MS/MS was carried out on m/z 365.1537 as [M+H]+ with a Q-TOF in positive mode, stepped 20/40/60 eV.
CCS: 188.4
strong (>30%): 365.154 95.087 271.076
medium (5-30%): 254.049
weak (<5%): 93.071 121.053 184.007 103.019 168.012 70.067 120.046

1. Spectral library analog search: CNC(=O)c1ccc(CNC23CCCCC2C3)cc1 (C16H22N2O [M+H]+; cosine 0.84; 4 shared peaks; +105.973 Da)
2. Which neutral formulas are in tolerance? C8H20ClF3N10O (+0.6 ppm), C18H24N2O4S (+2.0 ppm), C23H24O2S (-9.0 ppm); 91 CHNOPSFCl formulas within 10 ppm
3. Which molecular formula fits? C18H24N2O4S
4. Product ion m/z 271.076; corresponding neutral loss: C7H10
5. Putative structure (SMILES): CN(C)C(=O)CS(=O)(=O)c1ccc(C(=O)N2C3CCC2(C)CC3)cc1
